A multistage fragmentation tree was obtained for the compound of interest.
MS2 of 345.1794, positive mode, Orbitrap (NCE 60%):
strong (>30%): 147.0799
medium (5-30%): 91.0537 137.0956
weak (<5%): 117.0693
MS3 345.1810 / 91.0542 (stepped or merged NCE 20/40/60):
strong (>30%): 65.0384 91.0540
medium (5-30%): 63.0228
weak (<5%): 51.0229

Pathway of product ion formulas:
C19H25N2O4+, minus C12H18N2O4 gives C7H7+
Adduct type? [M+H]+
State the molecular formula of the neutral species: C19H24N2O4
Translate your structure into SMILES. c1cc(C(=O)N2CCC(N3C(=O)COCC3=O)CC2)ccc1CCC
